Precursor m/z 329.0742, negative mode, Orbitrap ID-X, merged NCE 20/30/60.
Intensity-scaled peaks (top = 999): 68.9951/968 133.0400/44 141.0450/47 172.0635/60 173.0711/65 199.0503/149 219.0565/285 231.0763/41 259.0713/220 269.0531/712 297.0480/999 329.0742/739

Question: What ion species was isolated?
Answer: [M-H]-
Question: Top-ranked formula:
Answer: C14H13F3N2O4
Question: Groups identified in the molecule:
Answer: ester, alcohol, methoxy, benzene ring, pyrazole, trifluoromethyl
Question: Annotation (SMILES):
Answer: c1cccc(-n2[nH]c(C)c(C(O)(C(=O)OC)C(F)(F)F)c2=O)c1
